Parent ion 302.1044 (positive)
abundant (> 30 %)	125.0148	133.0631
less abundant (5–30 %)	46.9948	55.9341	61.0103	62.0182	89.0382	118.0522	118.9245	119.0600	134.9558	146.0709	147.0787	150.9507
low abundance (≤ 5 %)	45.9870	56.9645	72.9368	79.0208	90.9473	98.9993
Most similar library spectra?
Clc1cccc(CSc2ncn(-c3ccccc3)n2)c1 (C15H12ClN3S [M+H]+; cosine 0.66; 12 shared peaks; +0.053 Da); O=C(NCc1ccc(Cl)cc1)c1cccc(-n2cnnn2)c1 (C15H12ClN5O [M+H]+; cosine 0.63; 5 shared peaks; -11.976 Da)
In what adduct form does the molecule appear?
[M+H]+
What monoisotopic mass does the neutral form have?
301.0982
Candidate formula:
C16H16ClN3O
Elemental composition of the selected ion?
C16H17ClN3O+
Putative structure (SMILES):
OCCNc1nc2ccccc2n1Cc1cccc(Cl)c1
Which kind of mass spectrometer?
Orbitrap ID-X
CE:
60% (normalized)
